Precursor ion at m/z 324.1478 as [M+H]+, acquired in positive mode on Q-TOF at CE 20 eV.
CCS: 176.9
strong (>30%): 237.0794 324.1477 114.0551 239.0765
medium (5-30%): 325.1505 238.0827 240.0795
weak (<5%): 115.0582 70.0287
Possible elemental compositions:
C9H21F4N5OS (+0.7 ppm), C16H22ClN3O2 (+1.5 ppm), C17H17N5O2 (+7.1 ppm), C12H18ClN9 (+9.8 ppm); 36 CHNOPSFCl formulas within 10 ppm
Elemental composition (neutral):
C16H22ClN3O2
MS2 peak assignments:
237.0794 C12H14ClN2O+, 114.0551 C5H8NO2+
SMILES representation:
Cc1ccc(N2CCN(C(=O)N3CCOCC3)CC2)cc1Cl
